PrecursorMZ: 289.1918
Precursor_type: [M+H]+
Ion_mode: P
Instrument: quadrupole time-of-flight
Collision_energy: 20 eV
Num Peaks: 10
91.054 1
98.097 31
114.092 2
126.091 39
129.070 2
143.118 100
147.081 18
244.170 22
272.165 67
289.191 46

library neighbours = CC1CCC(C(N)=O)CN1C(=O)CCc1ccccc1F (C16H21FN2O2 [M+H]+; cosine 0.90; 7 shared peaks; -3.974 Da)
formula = C17H24N2O2
fragments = 272.165 C17H22NO2+; 244.170 C16H22NO+; 143.118 C7H15N2O+; 126.091 C7H12NO+; 98.097 C6H12N+
smiles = CC1CCC(C(N)=O)CN1C(=O)CCCc1ccccc1
